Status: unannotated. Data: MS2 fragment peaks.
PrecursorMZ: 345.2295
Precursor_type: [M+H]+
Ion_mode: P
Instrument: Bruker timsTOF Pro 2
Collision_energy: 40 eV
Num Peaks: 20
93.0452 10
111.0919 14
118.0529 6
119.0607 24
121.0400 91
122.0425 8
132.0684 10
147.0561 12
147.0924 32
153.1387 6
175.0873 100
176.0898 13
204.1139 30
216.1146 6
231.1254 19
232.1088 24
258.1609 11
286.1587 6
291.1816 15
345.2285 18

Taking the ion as [M+H]+, the neutral mass is 345.2295 - 1.0073 = 344.2222 Da.
Candidates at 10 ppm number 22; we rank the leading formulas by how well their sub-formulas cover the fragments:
C19H28N4O2 +2.9 ppm, 95%
C14H29ClN8 +5.4 ppm, 77%
C12H25FN10O +7.4 ppm, 58%
Second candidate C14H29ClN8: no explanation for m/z 286.1587. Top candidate C19H28N4O2: C16H20N3O2+.
The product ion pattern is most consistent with C19H28N4O2 (mass error +2.9 ppm, RDBE 8).
Assigned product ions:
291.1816 C15H23N4O2+, loss of C4H6
232.1088 C12H14N3O2+, loss of C7H15N
231.1254 C12H15N4O+, loss of C7H14O
204.1139 C11H14N3O+, loss of C8H15NO
175.0873 C10H11N2O+, loss of C9H18N2O
147.0924 C9H11N2+, loss of C10H18N2O2
121.0400 C6H5N2O+, loss of C13H24N2O
119.0607 C7H7N2+, loss of C12H22N2O2
111.0919 C6H11N2+, loss of C13H18N2O2
Suggested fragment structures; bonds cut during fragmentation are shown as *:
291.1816 *Nc1cc(C(=O)N2CCCC(C(=O)NC(C)C)C2)ccn1
175.0873 *C(=O)c1ccnc(NC2CCC2)c1
147.0924 *c1ccnc(NC2CCC2)c1
121.0400 *Nc1cc(C(*)=O)ccn1
ID: C1CCN(C(=O)c2ccnc(NC3CCC3)c2)CC1C(=O)NC(C)C  FORMULA: C19H28N4O2
